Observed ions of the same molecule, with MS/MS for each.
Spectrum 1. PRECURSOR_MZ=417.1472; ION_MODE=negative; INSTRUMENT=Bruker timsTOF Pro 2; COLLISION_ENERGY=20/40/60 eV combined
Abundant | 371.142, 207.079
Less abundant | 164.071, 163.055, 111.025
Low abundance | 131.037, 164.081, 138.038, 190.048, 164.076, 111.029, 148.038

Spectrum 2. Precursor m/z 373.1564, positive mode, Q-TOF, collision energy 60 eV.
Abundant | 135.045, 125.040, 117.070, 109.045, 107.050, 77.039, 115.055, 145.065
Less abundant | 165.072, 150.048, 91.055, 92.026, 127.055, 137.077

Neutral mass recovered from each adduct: 372.1490 from 417.1472 as [M+HCOO]-, 372.1491 from 373.1564 as [M+H]+.
1. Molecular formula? C20H21FN2O4
2. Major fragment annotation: from the [M+H]+ precursor, 135.045 C8H7O2+, 125.040 C7H6FO+, 117.070 C9H9+, 109.045 C7H6F+, 107.050 C7H7O+
3. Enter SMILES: COc1cccc(C(=O)NCC(=O)NC2CCCOc3c(F)cccc32)c1
